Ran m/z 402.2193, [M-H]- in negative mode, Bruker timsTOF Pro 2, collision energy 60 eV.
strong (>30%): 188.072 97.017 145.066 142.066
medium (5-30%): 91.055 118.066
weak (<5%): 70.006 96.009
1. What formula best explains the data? C25H29N3O2
2. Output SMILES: [nH]1cc(C(C)CC(=O)NC(Cc2ccccc2)C(=O)N2CCCC2)c2ccccc12
